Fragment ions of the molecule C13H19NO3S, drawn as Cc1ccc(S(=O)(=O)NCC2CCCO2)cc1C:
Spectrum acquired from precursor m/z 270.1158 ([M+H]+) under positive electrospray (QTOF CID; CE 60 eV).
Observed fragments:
strong (>30%): 77.039 79.054 103.055 105.070
medium (5-30%): 91.054
weak (<5%): 96.024
Ion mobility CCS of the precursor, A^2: 159.4
